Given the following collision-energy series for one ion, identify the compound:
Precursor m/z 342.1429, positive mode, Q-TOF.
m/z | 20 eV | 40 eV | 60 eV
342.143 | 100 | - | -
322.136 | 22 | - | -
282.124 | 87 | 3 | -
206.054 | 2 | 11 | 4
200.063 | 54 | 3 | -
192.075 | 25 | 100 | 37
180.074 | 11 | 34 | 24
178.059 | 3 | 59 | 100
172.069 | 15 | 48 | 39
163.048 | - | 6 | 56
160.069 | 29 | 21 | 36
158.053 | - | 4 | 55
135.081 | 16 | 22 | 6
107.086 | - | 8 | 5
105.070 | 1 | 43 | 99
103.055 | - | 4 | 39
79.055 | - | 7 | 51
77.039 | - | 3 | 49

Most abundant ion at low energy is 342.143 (C16H19F3N3O2+); at high energy it is 178.059 (C6H7F3N3+).
- How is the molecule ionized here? [M+H]+
- Formula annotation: C16H18F3N3O2
- Give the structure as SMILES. Cc1cc(C)cc(OCC(=O)Nc2c(C(F)(F)F)c(C)nn2C)c1
